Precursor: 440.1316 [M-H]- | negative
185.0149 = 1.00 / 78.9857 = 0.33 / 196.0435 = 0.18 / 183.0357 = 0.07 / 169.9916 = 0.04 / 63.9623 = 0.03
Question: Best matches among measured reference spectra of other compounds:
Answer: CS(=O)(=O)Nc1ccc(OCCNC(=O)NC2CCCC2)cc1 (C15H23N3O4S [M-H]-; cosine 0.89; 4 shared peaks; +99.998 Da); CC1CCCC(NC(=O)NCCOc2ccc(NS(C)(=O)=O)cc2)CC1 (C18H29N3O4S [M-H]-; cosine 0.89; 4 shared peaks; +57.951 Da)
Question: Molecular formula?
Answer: C19H27N3O5S2
Question: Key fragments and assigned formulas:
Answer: 196.0435 C9H10NO2S-; 185.0149 C7H7NO3S-; 78.9857 CH3O2S-
Question: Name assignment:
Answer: Dofetilide
Question: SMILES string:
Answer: O=S(C)(=O)Nc1ccc(CCN(C)CCOc2ccc(NS(C)(=O)=O)cc2)cc1
Question: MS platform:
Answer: Orbitrap ID-X
Question: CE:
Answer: 45% (normalized)
